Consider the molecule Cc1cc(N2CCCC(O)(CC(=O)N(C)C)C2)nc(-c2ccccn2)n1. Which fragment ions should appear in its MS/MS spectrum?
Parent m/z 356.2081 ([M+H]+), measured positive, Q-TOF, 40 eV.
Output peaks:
(152.1075 2) (199.0984 8) (213.1144 2) (241.1087 2) (265.1091 2) (265.1450 10) (267.1589 3) (269.1403 100) (293.1404 16) (338.1981 11) (356.2083 4)
